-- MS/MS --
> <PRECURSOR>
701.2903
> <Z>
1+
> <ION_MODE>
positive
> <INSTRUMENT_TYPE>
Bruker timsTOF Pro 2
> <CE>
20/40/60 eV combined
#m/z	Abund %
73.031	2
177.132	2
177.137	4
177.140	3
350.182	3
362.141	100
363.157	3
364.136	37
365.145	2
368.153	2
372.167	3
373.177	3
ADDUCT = [2M+Na]+
NEUTRAL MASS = 339.1514
FORMULA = C17H23ClFN3O
FRAGMENTS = 362.141 C17H23ClFN3NaO+, 177.137 C9H18N2Na+
GROUPS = tertiary amine; urea; benzene ring; piperidine; pyrrolidine; aryl fluoride; aryl chloride
SMILES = O=C(NCc1ccc(Cl)cc1F)N1CCC(N2CCCC2)CC1
